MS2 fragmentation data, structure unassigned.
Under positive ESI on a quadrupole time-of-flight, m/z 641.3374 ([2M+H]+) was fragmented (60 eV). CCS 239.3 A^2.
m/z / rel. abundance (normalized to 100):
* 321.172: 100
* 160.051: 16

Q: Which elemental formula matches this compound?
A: C19H20N4O
Q: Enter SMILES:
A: Cn1nnc2ccc(C(=O)N3CCCc4ccccc4CC3)cc21
